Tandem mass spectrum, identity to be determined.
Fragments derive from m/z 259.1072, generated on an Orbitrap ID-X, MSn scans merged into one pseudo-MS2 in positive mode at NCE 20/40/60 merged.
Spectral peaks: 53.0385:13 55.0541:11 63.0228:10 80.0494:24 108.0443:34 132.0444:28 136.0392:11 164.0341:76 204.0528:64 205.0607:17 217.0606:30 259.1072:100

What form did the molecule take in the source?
[M+H]+
Mass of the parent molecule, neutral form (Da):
258.1004
Precursor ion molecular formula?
C14H15N2O3+
What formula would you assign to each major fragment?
217.0606 C11H9N2O3+; 205.0607 C10H9N2O3+; 204.0528 C10H8N2O3+; 55.0541 C4H7+; 53.0385 C4H5+
The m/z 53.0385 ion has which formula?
C4H5+
Neutral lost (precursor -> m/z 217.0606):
C3H6
Molecular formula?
C14H14N2O3
What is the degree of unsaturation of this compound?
9
functional_groups:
carboxylic acid, benzene ring, pyrimidine
Structure, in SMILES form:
O=C(O)c1ccc2c(=O)n3c(nc2c1)CCCCC3
